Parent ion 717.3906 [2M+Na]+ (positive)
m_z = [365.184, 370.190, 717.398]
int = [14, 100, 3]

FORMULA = C19H26FN3O2
INSTRUMENT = Bruker timsTOF Pro 2
COLLISION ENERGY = 20 eV
CCS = 264.2
